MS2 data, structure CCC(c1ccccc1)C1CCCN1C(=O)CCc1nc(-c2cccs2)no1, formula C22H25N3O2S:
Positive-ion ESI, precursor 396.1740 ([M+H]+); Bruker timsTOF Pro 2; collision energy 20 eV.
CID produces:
91.0545 (4); 100.0397 (2); 117.0704 (3); 131.0863 (2); 173.1332 (3); 179.0281 (3); 190.1600 (7); 207.0228 (7); 272.1653 (100); 396.1748 (79)
Collision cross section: 195.8
